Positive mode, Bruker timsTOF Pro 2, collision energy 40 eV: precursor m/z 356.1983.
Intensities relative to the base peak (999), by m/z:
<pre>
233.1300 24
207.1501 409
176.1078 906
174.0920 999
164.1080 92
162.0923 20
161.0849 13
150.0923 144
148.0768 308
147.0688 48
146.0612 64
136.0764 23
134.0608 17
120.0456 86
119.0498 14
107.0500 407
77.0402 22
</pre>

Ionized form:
[M+H]+
What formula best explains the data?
C20H25N3O3
Top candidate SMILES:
CCN1CC(CN(C)C(=O)NCc2ccc(O)cc2)Oc2ccccc21
